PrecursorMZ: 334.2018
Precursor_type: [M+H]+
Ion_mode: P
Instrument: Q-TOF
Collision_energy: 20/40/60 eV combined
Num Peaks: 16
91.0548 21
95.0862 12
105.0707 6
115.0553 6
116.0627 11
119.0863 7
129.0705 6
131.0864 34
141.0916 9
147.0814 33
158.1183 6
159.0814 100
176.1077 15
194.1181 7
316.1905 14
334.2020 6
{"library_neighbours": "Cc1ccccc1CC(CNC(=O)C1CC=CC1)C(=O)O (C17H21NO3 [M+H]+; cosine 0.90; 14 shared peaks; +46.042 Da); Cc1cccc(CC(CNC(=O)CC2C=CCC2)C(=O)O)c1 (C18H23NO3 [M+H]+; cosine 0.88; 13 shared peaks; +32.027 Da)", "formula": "C19H27NO4", "diagnostic_ions": "91.0548 = benzyl/tropylium", "smiles": "Cc1cccc(CC(CNC(=O)CCC2CCOCC2)C(=O)O)c1"}
